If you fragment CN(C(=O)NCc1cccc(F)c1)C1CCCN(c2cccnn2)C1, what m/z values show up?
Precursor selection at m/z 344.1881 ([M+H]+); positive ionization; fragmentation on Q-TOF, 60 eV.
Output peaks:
80.050, 3; 81.045, 7;
83.030, 3; 93.046, 3;
94.053, 3; 96.056, 4;
107.061, 9; 108.056, 51;
109.047, 22; 117.046, 2;
120.056, 31; 133.064, 4;
134.072, 66; 145.077, 2;
162.103, 100
Ion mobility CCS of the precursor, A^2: 182.8
